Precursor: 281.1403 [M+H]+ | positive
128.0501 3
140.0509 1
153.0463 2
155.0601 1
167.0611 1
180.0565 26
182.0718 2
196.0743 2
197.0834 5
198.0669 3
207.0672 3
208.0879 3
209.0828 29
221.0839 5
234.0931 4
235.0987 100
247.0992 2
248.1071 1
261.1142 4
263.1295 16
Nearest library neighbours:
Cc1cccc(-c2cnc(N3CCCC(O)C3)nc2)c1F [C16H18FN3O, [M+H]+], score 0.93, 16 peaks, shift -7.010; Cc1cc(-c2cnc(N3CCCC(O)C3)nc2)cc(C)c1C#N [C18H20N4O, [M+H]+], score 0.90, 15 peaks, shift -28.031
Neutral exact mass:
280.1324
From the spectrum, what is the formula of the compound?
C16H16N4O
Label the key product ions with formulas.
235.0987 C14H11N4+, 209.0828 C12H9N4+, 180.0565 C11H6N3+
Proposed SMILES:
N#Cc1ccc(-c2cnc(N3CCCC(O)C3)nc2)cc1
Instrument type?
Bruker timsTOF Pro 2
Energy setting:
40 eV
CCS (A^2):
171.9
